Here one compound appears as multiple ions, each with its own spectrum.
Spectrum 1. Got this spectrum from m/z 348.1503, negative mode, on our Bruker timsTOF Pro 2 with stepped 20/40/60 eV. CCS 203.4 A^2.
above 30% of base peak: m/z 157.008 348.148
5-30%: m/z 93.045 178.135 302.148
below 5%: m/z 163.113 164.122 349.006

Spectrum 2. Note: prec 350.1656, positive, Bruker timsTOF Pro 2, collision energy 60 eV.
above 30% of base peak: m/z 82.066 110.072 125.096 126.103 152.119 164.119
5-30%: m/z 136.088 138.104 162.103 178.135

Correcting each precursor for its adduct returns 349.1576 from 348.1503 as [M-H]-, 349.1583 from 350.1656 as [M+H]+.
Identify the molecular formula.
C16H23N5O2S
Exercise: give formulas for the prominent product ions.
from the [M-H]- precursor, 178.135 C10H16N3-; 157.008 C5H5N2O2S-; 93.045 C5H5N2-
SMILES:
CC(C)c1nc(CC2CCN(S(=O)(=O)c3cccnc3)CC2)n[nH]1
Name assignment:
3-[(4-{[5-(propan-2-yl)-1H-1,2,4-triazol-3-yl]methyl}piperidin-1-yl)sulfonyl]pyridine
